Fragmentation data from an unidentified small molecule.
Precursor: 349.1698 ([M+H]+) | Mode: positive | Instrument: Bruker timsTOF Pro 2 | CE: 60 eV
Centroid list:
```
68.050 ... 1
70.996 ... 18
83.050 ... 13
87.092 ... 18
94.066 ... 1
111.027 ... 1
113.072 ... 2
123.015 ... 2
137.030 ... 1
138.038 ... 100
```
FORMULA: C17H24N4O2S
GROUPS: amide, urea, piperazine, thiazole
SMILES: CC1CC1C(=O)N1CCN(C(=O)NCc2csc(C3CC3)n2)CC1
